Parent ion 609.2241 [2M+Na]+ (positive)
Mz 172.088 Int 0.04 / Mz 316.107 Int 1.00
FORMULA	C17H15N3O2
FRAGMENTS	316.107 C17H15N3NaO2+; 172.088 C10H10N3+
SMILES	Cn1c(COC(=O)c2ccccc2)nnc1-c1ccccc1
INSTRUMENT	Bruker timsTOF Pro 2
COLLISION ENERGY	20/40/60 eV combined
CCS	233.8
